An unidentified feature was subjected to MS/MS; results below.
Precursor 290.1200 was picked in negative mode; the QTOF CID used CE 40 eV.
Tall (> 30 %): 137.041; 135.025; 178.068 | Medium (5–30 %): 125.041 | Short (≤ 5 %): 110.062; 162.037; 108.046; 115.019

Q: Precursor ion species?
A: [M-H]-
Q: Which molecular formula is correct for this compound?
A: C16H18FNO3
Q: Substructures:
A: amide; alcohol; benzene ring; furan; aryl fluoride
Q: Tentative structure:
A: CC(NC(=O)C1CC(C)(O)C1)c1cc2cc(F)ccc2o1
